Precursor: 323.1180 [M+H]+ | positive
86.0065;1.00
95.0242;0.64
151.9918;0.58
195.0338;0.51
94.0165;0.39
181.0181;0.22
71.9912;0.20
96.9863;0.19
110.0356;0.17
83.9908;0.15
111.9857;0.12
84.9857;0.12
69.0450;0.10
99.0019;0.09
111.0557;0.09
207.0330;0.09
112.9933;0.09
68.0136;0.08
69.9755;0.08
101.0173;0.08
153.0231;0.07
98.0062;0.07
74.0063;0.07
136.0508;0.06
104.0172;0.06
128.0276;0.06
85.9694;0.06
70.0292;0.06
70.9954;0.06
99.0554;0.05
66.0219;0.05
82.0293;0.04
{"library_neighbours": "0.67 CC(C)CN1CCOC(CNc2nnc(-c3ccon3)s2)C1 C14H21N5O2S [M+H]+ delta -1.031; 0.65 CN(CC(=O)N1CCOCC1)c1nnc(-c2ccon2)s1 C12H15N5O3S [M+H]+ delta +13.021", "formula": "C14H18N4O3S", "fragments": "195.0338 C7H7N4OS+, 181.0181 C6H5N4OS+, 151.9918 C5H2N3OS+, 96.9863 C3HN2S+, 84.9857 C2HN2S+", "rdbe": "8", "smiles": "c1cc(-c2nnc(N3CCOC(COCC4CC4)C3)s2)no1", "instrument": "Bruker timsTOF Pro 2", "collision_energy": "60 eV", "ccs": "169.9"}
